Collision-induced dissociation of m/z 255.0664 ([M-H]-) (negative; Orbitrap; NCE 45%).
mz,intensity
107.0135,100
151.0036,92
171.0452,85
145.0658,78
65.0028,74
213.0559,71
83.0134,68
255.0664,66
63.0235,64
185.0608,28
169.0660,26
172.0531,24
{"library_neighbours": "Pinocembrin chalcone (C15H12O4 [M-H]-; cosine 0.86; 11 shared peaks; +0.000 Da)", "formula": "C15H12O4", "rdbe": "10", "class": "Flavonoids / Flavans", "groups": "ketone, phenol, benzene ring", "name": "Pinocembrin", "smiles": "c1c(O)cc2c(c1O)C(=O)CC(c1ccccc1)O2", "reported_from": "Glycyrrhiza glabra, Boesenbergia rotunda, Populus candicans, Populus balsamifera and others"}
